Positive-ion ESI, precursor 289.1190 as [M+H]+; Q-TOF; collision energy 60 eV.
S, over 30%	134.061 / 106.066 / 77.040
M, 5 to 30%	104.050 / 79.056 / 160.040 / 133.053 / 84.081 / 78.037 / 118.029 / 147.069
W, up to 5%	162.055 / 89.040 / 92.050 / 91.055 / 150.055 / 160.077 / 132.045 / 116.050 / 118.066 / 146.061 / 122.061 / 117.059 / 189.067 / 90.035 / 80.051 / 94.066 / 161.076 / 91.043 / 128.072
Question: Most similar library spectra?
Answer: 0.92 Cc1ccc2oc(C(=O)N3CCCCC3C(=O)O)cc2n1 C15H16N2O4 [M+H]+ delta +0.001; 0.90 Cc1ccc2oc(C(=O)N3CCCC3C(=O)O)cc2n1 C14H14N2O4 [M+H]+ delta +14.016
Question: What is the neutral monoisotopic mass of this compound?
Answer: 288.1110
Question: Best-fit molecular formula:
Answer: C15H16N2O4
Question: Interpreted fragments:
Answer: 134.061 C8H8NO+, 106.066 C7H8N+, 104.050 C7H6N+, 79.056 C6H7+, 77.040 C6H5+
Question: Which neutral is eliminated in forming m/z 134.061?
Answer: C7H9NO3
Question: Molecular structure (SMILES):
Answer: Cc1ccc2oc(C(=O)N3CCCC(C(=O)O)C3)cc2n1
